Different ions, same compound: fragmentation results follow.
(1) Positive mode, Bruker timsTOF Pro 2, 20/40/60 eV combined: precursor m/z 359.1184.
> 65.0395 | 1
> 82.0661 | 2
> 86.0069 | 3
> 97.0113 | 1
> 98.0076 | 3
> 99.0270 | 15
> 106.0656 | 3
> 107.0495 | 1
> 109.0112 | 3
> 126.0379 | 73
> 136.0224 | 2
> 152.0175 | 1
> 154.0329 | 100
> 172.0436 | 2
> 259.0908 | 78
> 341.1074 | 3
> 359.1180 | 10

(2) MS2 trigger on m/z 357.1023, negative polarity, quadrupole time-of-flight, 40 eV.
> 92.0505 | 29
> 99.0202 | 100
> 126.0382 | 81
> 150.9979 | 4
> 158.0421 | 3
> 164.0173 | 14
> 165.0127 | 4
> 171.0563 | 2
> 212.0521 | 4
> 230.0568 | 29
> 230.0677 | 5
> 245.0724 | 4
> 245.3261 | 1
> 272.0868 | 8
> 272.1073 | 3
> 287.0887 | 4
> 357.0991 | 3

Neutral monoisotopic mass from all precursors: 358.1111 from 359.1184 as [M+H]+; 358.1096 from 357.1023 as [M-H]-.
Formula: C17H18N4O3S
Fragments: from the [M+H]+ precursor, 259.0908 C14H15N2OS+, 154.0329 C7H8NOS+, 126.0379 C6H8NS+, 106.0656 C7H8N+
Smiles: CC(C)c1scnc1C(=O)Nc1ccc(CN2C(=O)CNC2=O)cc1
